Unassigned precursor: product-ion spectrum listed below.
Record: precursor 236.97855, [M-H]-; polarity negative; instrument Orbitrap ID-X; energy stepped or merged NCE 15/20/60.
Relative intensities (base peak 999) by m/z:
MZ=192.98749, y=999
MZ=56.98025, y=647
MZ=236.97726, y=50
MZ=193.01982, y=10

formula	C11H7ClO2S
smiles	O=C(O)c1ccc(-c2ccc(Cl)cc2)s1
